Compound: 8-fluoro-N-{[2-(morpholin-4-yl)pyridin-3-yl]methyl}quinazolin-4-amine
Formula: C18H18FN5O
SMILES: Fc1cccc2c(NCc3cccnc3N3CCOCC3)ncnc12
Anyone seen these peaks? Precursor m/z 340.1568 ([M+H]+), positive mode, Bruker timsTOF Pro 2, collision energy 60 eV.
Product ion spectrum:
strong (>30%): 149.0718 133.0766 121.0768 92.0499
medium (5-30%): 177.1029 149.1087 147.0927 131.0607 119.0611 108.0688 94.0662 85.0522
